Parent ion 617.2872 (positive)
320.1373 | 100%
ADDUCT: [2M+Na]+
FORMULA: C17H19N3O2
INSTRUMENT: Bruker timsTOF Pro 2
COLLISION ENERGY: 20 eV
CCS: 239.4
